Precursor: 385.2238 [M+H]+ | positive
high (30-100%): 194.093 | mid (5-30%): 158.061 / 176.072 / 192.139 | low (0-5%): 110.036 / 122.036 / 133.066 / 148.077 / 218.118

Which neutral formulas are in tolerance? C21H28N4O3 (+1.0 ppm), C17H24N10O (+8.0 ppm), C13H29FN6O6 (+8.5 ppm); 57 CHNOPSFCl formulas within 10 ppm
Chemical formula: C21H28N4O3
Q: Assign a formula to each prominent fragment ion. 194.093 C9H12N3O2+, 192.139 C12H18NO+, 176.072 C10H10NO2+
Which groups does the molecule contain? urea; benzene ring; pyrazole
SMILES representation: O(CCC)c1ccc2c(c1)CCN(C(=O)Nc1ccnn1CC1CCOC1)C2
What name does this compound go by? N-{1-[(oxolan-3-yl)methyl]-1H-pyrazol-5-yl}-6-propoxy-1,2,3,4-tetrahydroisoquinoline-2-carboxamide
Instrument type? Bruker timsTOF Pro 2
Collision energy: 40 eV
CCS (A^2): 203.8
